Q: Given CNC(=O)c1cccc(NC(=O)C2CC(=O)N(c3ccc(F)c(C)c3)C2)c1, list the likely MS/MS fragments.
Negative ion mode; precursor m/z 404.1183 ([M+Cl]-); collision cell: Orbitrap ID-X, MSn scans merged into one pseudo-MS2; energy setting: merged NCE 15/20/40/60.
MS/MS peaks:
# abundant
368.1412, 231.0772, 203.0824
# less abundant
404.1167, 336.1274, 149.0720, 146.0610, 92.0506
